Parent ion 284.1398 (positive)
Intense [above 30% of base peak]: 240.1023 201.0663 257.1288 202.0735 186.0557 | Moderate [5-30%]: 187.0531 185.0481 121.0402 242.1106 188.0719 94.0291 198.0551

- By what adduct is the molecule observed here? [M+H]+
- Formulas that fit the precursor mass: C7H19FN7O2P (+1.2 ppm), C16H17N3O2 (+1.6 ppm), C10H22ClN3O4 (+9.3 ppm); 21 CHNOPSFCl formulas within 10 ppm
- Candidate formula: C16H17N3O2
- Formula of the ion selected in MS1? C16H18N3O2+
- Annotate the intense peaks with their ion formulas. 188.0719 C11H10NO2+; 121.0402 C6H5N2O+; 94.0291 C5H4NO+
- Propose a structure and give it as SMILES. Cc1ncncc1C(=O)N1CC(C)(C)Oc2ccccc21
- What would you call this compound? 2,2-dimethyl-4-(4-methylpyrimidine-5-carbonyl)-3,4-dihydro-2H-1,4-benzoxazine
- Instrument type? Bruker timsTOF Pro 2
- Which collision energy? 40 eV
- Collision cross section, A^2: 166.4
